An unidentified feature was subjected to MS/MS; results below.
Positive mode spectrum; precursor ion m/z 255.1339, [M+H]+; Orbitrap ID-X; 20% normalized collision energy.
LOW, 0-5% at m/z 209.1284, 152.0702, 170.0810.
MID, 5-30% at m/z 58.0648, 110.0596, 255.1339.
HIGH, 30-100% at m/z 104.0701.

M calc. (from [M+H]+): 255.1339 - 1.0073 = 254.1266 Da
Exam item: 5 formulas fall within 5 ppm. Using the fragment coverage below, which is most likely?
C12H18N2O4 -0.1 ppm, 100%
C7H19ClN6O2 +3.2 ppm, 88%
C9H19FN2O5 -4.6 ppm, 88%
Best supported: C12H18N2O4, mass error -0.1 ppm, RDBE 5.
Which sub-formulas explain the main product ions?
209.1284 C11H17N2O2+, loss of formic acid (or H2O + CO) (CH2O2)
110.0596 C6H8NO+, loss of C6H11NO3
104.0701 C4H10NO2+, loss of C8H9NO2
58.0648 C3H8N+, loss of C9H11NO4
Bond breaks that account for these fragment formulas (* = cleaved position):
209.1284 *C(C)N(C)C(=O)CCc1c(C)noc1C
110.0596 *Cc1c(C)noc1C
104.0701 *N(C)C(C)C(=O)O
58.0648 *C(C)N(*)C
Answer: C12H18N2O4, Cc1noc(C)c1CCC(=O)N(C)C(C)C(=O)O
